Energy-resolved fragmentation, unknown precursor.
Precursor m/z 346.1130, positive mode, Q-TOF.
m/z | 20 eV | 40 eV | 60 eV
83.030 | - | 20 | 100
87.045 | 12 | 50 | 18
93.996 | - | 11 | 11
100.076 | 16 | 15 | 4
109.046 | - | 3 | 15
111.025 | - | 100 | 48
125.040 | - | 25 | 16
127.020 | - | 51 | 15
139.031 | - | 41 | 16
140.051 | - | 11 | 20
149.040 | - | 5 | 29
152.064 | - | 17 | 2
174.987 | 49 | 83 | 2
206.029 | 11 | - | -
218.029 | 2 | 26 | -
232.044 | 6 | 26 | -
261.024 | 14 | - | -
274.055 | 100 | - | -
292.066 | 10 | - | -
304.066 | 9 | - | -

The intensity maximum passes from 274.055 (C11H13FNO4S+) at low energy to 83.030 (C5H4F+) at high energy.
{"adduct": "[M+H]+", "fragments": "274.055 C11H13FNO4S+, 261.024 C10H10FO5S+, 232.044 C9H11FNO3S+, 218.029 C8H9FNO3S+, 206.029 C7H9FNO3S+, 174.987 C6H4FO3S+, 152.064 C9H9FO+, 149.040 C9H6FO+", "formula": "C15H20FNO5S", "smiles": "c1(S(=O)(=O)N(C)C2CCC2)ccc(OCCCC(=O)O)c(F)c1"}
